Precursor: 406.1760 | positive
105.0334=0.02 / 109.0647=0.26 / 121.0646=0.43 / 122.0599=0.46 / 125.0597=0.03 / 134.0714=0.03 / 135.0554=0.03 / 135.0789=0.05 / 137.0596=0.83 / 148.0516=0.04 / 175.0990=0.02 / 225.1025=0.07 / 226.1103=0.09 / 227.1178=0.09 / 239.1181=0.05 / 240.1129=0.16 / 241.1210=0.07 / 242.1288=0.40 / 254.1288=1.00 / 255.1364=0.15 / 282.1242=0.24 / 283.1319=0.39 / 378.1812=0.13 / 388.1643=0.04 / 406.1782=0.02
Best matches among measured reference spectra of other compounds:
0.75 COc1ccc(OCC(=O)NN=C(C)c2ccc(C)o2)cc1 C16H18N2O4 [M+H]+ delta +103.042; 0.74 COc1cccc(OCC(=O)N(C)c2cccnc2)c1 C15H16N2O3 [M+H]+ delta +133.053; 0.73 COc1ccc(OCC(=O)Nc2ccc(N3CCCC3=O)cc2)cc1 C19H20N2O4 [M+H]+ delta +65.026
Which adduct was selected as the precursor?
[M+H]+
If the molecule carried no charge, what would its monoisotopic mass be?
405.1689
Which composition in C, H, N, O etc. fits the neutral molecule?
C23H23N3O4
Compound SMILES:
COc1ccc(OCC(=O)Nc2c(C#N)c(C)c(C)n2-c2ccc(OC)cc2)cc1
MS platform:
Orbitrap ID-X
Which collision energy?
NCE 30
